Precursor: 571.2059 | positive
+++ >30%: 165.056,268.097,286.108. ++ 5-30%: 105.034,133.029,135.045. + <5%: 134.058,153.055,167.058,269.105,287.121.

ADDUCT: [2M+H]+
FORMULA: C16H15NO4
FRAGMENTS: 286.108 C16H16NO4+; 268.097 C16H14NO3+; 165.056 C9H9O3+; 153.055 C8H9O3+; 135.045 C8H7O2+; 133.029 C8H5O2+; 105.034 C7H5O+
GROUPS: carboxylic acid; amide; methoxy; benzene ring
SMILES: COc1ccc(CNC(=O)c2ccccc2)cc1C(=O)O
INSTRUMENT: Bruker timsTOF Pro 2
COLLISION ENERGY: stepped 20/40/60 eV
CCS: 222.8
